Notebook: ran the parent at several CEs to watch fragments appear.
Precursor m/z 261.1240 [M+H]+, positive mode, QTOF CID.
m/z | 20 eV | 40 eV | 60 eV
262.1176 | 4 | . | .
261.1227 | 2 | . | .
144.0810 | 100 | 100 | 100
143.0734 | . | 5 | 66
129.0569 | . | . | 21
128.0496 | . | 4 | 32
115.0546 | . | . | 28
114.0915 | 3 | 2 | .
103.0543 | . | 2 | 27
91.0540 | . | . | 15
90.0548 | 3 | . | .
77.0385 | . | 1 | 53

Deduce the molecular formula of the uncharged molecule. C14H16N2O3
Report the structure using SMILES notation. c12ccccc1n(C)cc2CC(=O)NC(C)C(=O)O
